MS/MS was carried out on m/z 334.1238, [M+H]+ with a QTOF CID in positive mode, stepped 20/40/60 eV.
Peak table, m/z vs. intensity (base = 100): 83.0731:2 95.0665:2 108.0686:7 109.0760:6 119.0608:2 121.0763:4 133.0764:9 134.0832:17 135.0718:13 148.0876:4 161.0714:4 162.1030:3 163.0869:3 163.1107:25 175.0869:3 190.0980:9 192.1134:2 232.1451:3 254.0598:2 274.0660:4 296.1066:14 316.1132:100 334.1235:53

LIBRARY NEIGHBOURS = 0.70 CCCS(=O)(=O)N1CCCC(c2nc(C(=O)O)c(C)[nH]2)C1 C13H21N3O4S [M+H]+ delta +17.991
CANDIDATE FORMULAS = C13H20FN3O4S (+2.0 ppm), C14H16FN7S (-2.0 ppm), C13H23N3O3S2 (-4.7 ppm); 64 CHNOPSFCl formulas within 10 ppm
FORMULA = C13H20FN3O4S
SMILES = Cc1nc(C2CCCN(S(=O)(=O)CCCF)C2)[nH]c1C(=O)O
NAME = 2-[1-(3-fluoropropanesulfonyl)piperidin-3-yl]-4-methyl-1H-imidazole-5-carboxylic acid
